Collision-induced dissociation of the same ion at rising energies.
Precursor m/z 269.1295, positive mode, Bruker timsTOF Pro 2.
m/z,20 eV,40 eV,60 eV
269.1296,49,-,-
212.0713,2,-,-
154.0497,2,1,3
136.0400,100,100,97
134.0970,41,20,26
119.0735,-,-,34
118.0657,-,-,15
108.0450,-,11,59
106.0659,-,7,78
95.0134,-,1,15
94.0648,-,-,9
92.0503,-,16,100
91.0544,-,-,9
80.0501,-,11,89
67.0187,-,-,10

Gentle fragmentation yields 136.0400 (C7H6NO2+) as the main ion, while stronger fragmentation makes 92.0503 (C6H6N+) the main ion.
Adduct	[M+H]+
Fragments	136.0400 C7H6NO2+; 134.0970 C9H12N+; 119.0735 C8H9N+; 118.0657 C8H8N+; 108.0450 C6H6NO+; 106.0659 C7H8N+; 92.0503 C6H6N+; 80.0501 C5H6N+
Formula	C16H16N2O2
Smiles	c12ccccc1N(C(=O)c1c[nH]c(C)cc1=O)CC2C
